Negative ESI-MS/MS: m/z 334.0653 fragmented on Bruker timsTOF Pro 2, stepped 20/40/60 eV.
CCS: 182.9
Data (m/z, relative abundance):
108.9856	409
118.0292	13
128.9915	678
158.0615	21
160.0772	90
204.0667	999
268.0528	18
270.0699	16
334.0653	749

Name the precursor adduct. [M-H]-. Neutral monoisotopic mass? 335.0724. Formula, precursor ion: C17H14ClFNO3-. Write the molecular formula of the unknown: C17H15ClFNO3. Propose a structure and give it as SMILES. CC(Cc1ccc(NC(=O)c2ccc(Cl)cc2F)cc1)C(=O)O.
